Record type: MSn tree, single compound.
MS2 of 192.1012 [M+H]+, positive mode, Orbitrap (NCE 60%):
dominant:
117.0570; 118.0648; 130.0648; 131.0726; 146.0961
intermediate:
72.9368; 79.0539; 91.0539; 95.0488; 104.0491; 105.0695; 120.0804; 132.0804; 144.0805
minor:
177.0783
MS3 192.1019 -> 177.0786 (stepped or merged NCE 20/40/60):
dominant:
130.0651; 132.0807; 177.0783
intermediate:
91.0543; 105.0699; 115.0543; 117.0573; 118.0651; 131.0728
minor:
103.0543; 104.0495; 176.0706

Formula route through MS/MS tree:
C11H14NO2+ -(CH3)-> C10H11NO2+
Assigned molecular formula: C11H13NO2. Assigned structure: c1cccc2c1N(C)CC(C(=O)O)C2.
